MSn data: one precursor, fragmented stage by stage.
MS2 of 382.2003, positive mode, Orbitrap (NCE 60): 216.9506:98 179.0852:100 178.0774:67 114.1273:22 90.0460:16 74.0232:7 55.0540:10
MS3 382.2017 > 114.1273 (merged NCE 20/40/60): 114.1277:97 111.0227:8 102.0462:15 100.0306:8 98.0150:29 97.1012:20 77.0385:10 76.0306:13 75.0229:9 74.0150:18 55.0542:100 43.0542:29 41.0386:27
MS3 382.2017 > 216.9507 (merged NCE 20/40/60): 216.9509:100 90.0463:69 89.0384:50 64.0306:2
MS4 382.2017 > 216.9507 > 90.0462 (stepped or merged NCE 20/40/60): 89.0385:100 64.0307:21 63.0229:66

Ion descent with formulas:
C23H28NO4+ -(C16H12O4)-> C7H16N+
adduct	[M+H]+
formula	C23H27NO4
smiles	CCCCCCC(NC(=O)OCC1c2ccccc2-c2ccccc21)C(=O)O
